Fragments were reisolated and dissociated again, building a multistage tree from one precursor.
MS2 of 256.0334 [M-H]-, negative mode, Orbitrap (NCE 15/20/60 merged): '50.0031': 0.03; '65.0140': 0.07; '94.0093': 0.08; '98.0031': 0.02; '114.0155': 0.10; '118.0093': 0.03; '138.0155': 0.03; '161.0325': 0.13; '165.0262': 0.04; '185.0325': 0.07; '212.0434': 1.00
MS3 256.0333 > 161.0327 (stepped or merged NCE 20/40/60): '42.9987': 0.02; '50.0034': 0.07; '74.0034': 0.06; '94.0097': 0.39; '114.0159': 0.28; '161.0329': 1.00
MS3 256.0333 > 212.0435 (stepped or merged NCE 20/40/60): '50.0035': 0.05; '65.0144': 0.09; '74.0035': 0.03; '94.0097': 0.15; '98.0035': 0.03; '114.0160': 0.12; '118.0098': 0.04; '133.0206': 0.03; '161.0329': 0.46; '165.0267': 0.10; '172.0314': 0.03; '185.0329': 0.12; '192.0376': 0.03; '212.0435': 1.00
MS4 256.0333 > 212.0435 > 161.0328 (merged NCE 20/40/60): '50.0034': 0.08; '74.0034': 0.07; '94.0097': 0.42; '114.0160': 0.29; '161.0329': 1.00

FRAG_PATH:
C10H5F3N3O2- -(CO2)-> C9H5F3N3- -(C3HN)-> C6H4F3N2-
FORMULA	C10H6F3N3O2
SMILES	O=C(O)c1ccn(-c2ccc(C(F)(F)F)cn2)n1
